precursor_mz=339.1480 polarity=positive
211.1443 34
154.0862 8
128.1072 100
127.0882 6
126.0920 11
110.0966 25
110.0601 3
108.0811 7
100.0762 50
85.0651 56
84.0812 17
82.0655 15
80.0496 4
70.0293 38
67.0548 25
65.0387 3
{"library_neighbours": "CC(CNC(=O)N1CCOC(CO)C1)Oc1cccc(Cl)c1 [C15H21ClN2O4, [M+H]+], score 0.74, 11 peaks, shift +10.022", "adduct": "[M+H]+", "candidate_formulas": "C13H24FN2O5P (+0.1 ppm), C13H16F2N8O (-2.3 ppm), C17H23ClN2O3 (+3.0 ppm), C17H23ClF4 (-5.1 ppm), C18H26O2S2 (+9.8 ppm); 54 CHNOPSFCl formulas within 10 ppm", "formula": "C17H23ClN2O3", "fragments": "128.1072 C7H14NO+; 100.0762 C5H10NO+; 85.0651 C5H9O+", "smiles": "CC(CNC(=O)N1CCOC2(CCC2)C1)Oc1ccc(Cl)cc1", "name": "N-[(2S)-2-(4-chlorophenoxy)propyl]-5-oxa-8-azaspiro[3.5]nonane-8-carboxamide", "instrument": "Bruker timsTOF Pro 2", "collision_energy": "40 eV", "ccs": "184.9"}
